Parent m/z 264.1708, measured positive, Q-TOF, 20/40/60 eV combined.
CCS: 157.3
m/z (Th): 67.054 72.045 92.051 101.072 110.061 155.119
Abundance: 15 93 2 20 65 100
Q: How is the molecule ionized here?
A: [M+H]+
Q: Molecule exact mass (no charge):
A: 263.1634
Q: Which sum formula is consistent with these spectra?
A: C14H21N3O2
Q: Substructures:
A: urea, pyridine, piperidine
Q: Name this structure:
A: N,N-dimethyl-4-[(5-methylpyridin-2-yl)oxy]piperidine-1-carboxamide
Q: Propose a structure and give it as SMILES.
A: Cc1ccc(OC2CCN(C(=O)N(C)C)CC2)nc1
